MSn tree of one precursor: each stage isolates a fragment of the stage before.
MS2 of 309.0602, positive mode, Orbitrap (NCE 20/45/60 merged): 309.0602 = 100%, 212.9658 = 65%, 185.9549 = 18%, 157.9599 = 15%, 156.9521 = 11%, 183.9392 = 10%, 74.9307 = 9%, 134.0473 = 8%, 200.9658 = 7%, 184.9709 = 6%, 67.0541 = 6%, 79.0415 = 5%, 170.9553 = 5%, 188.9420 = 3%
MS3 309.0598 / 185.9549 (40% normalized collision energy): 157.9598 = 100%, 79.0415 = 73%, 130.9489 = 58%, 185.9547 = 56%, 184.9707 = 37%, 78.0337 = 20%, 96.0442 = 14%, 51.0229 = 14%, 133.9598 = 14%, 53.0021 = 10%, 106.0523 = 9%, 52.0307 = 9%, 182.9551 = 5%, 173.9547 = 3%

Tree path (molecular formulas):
C14H18BrN2O+, minus C8H13N gives C6H5BrNO+
Which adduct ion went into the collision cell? [M+H]+. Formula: C14H17BrN2O. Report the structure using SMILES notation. O=C(NCCC1=CCCCC1)c1cncc(Br)c1. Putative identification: 5-bromo-N-[2-(1-cyclohexen-1-yl)ethyl]nicotinamide.
